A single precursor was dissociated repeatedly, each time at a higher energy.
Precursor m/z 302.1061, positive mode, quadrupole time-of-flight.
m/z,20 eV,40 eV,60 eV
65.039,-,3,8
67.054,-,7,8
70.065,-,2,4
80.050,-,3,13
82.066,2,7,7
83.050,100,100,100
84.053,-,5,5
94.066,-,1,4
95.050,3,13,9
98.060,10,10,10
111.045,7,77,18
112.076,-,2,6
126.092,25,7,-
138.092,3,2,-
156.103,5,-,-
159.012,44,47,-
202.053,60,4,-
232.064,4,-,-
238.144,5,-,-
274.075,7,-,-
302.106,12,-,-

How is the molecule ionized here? [M+H]+
Formula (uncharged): C13H19NO5S
Suggested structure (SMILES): Cc1cc(S(=O)(=O)N2CCOCC23CCOC3)c(C)o1
